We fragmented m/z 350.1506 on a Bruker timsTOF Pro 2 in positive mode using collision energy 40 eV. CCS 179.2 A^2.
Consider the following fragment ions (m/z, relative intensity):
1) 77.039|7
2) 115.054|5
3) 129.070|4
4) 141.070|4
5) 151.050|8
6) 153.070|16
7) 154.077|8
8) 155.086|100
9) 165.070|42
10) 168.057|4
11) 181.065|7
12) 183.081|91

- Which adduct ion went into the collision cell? [M+H]+
- What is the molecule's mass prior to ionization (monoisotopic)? 349.1426
- m/z 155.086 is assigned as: C12H11+
- Chemical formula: C20H19N3O3
- How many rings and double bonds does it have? 13
- Which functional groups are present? amide; benzene ring
- Assigned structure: Cc1n[nH]c(=O)c(C(=O)NCc2ccccc2Oc2ccccc2)c1C
